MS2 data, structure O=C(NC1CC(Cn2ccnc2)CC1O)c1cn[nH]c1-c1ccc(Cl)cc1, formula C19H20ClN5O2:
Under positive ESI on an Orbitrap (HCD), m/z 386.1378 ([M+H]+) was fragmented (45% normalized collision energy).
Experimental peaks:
peak 205.0159 / 100
peak 96.0804 / 49
peak 69.0444 / 25
peak 222.0427 / 12
peak 97.0644 / 9
peak 79.0538 / 7
peak 114.0909 / 6
